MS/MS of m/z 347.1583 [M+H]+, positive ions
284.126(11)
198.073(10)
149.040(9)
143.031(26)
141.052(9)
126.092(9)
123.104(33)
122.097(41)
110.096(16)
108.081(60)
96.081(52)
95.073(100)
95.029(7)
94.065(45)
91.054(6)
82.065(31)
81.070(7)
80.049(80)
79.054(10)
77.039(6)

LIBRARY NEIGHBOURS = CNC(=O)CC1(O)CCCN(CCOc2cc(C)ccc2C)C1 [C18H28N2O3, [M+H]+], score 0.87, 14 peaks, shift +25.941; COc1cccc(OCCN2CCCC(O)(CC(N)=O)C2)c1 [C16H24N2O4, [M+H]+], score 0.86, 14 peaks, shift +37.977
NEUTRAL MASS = 346.1504
CANDIDATE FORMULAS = C11H27FN4O3S2 (+0.5 ppm), C12H27ClN2O7 (+1.0 ppm), C16H21F3N2O3 (+1.7 ppm), C13H22N4O7 (+6.3 ppm), C12H28Cl2N4O3 (-8.2 ppm); 65 CHNOPSFCl formulas within 10 ppm
FORMULA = C16H21F3N2O3
SMILES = NC(=O)CC1(O)CCCN(CCOc2ccccc2C(F)(F)F)C1
INSTRUMENT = Bruker timsTOF Pro 2
COLLISION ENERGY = 60 eV
CCS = 172.2
